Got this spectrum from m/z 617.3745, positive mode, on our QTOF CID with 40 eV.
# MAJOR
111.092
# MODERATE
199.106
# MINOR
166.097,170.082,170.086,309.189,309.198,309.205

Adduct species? [2M+H]+
Which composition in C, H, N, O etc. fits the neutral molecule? C15H24N4O3
Detected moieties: carboxylic acid, urea, piperidine, pyrazole
Structure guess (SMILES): CCc1nn(C)cc1CNC(=O)N1CC(C)CC(C(=O)O)C1
Library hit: 1-{[(3-ethyl-1-methyl-1H-pyrazol-4-yl)methyl]carbamoyl}-5-methylpiperidine-3-carboxylic acid
